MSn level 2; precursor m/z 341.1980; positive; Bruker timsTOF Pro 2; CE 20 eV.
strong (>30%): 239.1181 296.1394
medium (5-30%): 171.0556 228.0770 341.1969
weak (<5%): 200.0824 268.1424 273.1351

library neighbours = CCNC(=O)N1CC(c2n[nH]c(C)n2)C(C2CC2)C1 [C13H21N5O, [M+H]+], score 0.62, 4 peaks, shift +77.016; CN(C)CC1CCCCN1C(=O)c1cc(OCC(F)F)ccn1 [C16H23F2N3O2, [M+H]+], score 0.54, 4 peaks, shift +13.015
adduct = [M+H]+
neutral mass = 340.1899
candidate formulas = C19H24N4O2 (+2.3 ppm), C16H28ClF3N2 (+4.2 ppm), C17H23F3N4 (+9.5 ppm); 37 CHNOPSFCl formulas within 10 ppm
formula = C19H24N4O2
smiles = CN(C)C(=O)CNC(=O)c1cnn(C2CCCC2)c1-c1ccccc1
